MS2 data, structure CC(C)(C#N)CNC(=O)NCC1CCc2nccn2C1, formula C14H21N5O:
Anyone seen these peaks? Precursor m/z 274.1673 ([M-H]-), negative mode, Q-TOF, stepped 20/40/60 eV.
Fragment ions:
strong (>30%): 205.1097 [C10H13N4O-]
medium (5-30%): 176.0827 [C9H10N3O-] 247.1558 [C13H19N4O-] 274.1690 [C14H20N5O-]
weak (<5%): 148.0907
CCS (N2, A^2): 172.1
